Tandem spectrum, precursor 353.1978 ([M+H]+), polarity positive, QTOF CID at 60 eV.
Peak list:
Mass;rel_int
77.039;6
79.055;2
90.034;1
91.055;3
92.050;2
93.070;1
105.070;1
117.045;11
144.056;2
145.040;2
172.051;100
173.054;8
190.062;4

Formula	C20H24N4O2
Rdbe	11
Smiles	N1(C(=O)c2ncn(-c3ccccc3)n2)CC2(CCOCC2)C2CCCC21
Name	rac-(3aR,6aR)-1-(1-phenyl-1H-1,2,4-triazole-3-carbonyl)-hexahydro-1H-spiro[cyclopenta[b]pyrrole-3,4'-oxane]
